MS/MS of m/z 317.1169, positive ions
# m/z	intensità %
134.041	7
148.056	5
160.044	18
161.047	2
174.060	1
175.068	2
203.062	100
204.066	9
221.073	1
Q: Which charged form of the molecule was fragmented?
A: [M+H]+
Q: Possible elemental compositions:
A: C13H17F5O3 (-0.5 ppm), C13H20N2O5S (+1.0 ppm), C15H17N4O2P (+2.2 ppm), C14H13FN6O2 (+3.9 ppm); 61 CHNOPSFCl formulas within 10 ppm
Q: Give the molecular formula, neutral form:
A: C14H13FN6O2
Q: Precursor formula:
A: C14H14FN6O2+
Q: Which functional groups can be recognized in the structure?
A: amide, methoxy, benzene ring, pyrazole, aryl fluoride
Q: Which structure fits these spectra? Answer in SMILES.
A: n1c(NC(=O)c2cc(C)n(-c3ccc(F)cc3)n2)n[nH]c1OC
Q: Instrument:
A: Bruker timsTOF Pro 2
Q: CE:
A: 40 eV
